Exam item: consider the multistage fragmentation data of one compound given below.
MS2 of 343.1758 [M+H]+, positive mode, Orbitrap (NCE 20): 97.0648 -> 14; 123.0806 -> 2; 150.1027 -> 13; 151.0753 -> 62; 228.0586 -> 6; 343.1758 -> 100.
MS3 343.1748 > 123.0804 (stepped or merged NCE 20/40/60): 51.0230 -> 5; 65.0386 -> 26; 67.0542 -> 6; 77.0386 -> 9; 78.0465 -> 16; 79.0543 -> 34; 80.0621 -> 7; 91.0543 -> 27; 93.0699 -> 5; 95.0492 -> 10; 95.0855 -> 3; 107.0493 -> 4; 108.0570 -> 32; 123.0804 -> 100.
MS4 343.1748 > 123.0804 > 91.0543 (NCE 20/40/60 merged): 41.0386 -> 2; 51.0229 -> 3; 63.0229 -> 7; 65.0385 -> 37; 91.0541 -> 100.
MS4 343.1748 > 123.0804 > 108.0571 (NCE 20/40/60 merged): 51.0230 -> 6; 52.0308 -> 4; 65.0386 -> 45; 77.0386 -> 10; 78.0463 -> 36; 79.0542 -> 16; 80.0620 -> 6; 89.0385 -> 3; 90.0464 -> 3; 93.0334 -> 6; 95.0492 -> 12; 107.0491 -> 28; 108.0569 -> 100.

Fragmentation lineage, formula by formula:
C18H23N4O3+ -(C10H12N4O2)-> C8H11O+ -(CH4O)-> C7H7+
C18H23N4O3+ -(C10H12N4O2)-> C8H11O+ -(CH3)-> C7H8O+
Which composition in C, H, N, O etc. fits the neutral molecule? C18H22N4O3. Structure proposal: COc1ccc(OC)c(CNC(=O)c2ccnc(N3CCCC3)n2)c1.
